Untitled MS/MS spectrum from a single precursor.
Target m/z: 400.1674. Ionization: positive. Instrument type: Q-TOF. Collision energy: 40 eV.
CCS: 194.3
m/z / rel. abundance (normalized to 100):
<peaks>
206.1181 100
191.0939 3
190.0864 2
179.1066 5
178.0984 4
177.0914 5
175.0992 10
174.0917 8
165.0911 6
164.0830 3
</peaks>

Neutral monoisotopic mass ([M+H]+): 400.1674 - 1.0073 = 399.1601 Da
Mass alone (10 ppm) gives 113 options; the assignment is C21H22FN3O4, error +1.7 ppm, RDBE 12.
The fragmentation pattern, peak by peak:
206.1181 C12H16NO2+, loss of C9H7FN2O2
179.1066 C11H15O2+, loss of C10H8FN3O2
175.0992 C11H13NO+, loss of C10H10FN2O3
174.0917 C11H12NO+, loss of C10H11FN2O3
165.0911 C10H13O2+, loss of C11H10FN3O2
Interpreted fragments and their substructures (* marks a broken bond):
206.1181 *CN1CCc2cc(OC)c(OC)cc2C1
179.1066 *CCc1cc(OC)c(OC)cc1C*
Formula C21H22FN3O4 - structure COc1cc2c(cc1OC)CN(Cc1nc(COc3ccc(F)cc3)no1)CC2.
